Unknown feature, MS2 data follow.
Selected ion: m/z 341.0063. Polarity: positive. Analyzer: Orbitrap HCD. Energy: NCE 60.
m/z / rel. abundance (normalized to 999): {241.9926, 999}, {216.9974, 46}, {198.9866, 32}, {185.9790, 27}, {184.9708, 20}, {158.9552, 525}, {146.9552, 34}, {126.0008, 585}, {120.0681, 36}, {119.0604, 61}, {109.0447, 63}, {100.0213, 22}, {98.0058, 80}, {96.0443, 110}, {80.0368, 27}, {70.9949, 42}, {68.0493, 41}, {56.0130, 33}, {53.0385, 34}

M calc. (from [M+H]+): 341.0063 - 1.0073 = 339.9990 Da
Allowing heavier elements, C12H13BrN4OS fits at -0.9 ppm (RDBE 8).
Diagnostic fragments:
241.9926 C8H9BrN3O+, loss of C4H5NS
158.9552 C4H4BrN2+, loss of C8H10N2OS
126.0008 C5H4NOS+, loss of C7H10BrN3
119.0604 C7H7N2+, loss of C5H7BrN2OS
98.0058 C4H4NS+, loss of C8H10BrN3O
96.0443 C5H6NO+, loss of C7H8BrN3S
68.0493 C4H6N+, loss of C8H8BrN3OS
Bond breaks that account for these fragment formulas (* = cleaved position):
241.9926 *C(=O)N1CC(Cn2cc(Br)cn2)C1
158.9552 *Cn1cc(Br)cn1
126.0008 *C(=O)c1scnc1C
98.0058 *c1scnc1C
Taken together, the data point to Cc1ncsc1C(=O)N1CC(Cn2cc(Br)cn2)C1 (C12H13BrN4OS).
